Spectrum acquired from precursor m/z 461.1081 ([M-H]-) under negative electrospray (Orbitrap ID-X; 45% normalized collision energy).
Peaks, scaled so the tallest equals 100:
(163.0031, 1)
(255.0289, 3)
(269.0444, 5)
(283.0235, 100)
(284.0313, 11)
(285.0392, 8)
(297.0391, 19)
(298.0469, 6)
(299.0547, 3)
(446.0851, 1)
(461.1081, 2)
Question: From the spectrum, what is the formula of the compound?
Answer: C22H22O11
Question: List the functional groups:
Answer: phenol; alcohol; methoxy; glycoside; benzene ring
Question: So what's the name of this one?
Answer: Homoplantaginin
Question: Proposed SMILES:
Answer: COc1c(OC2OC(CO)C(O)C(O)C2O)cc2oc(-c3ccc(O)cc3)cc(=O)c2c1O
Question: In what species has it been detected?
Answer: Salvia rosmarinus, Scutellaria albida, Salvia officinalis and 9 more
